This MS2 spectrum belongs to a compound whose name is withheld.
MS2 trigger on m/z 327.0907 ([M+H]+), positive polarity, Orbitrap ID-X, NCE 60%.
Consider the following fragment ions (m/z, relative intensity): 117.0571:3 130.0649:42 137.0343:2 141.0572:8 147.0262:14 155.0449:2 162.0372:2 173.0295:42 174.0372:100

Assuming [M+H]+, subtracting the adduct gives 327.0907 - 1.0073 = 326.0834 Da for the neutral.
Accurate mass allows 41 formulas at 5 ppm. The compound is C16H14N4O2S (-1.0 ppm, 12 rings plus double bonds).
Main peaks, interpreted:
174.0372 C10H8NS+, loss of C6H7N3O2
173.0295 C10H7NS+, loss of C6H8N3O2
Fragment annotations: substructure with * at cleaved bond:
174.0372 *Cc1cccnc1-c1cccs1
173.0295 *Cc1cccnc1-c1cccs1
Candidate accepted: Cn1nc(C(=O)NCc2cccnc2-c2cccs2)ccc1=O, C16H14N4O2S.
